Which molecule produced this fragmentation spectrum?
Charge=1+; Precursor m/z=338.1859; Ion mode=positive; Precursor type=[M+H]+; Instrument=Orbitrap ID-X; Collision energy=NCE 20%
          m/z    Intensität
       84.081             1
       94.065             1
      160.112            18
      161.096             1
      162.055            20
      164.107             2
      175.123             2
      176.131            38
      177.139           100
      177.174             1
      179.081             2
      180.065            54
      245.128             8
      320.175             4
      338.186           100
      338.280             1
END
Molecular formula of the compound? C20H23N3O2. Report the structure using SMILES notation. O=C(c1ccc(C2CC2)[nH]c1=O)N1CCCCCC1c1ccncc1.
